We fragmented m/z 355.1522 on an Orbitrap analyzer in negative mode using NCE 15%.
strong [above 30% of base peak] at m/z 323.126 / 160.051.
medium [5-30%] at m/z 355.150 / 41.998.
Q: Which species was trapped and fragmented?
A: [M-H]-
Q: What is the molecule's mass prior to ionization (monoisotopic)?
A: 356.1597
Q: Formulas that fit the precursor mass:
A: C17H20N6O3 (-0.6 ppm), C19H23F3O3 (-1.3 ppm), C22H25FOS (-4.3 ppm); 33 CHNOPSFCl formulas within 5 ppm
Q: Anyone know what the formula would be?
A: C17H20N6O3
Q: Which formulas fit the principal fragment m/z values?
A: 323.126 C16H15N6O2-; 160.051 C8H6N3O-; 41.998 CNO-
Q: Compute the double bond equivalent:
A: 11
Q: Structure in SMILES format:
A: CCn1c(C2CC(OC)CN2C(=O)c2ccc3nccn3c2)n[nH]c1=O
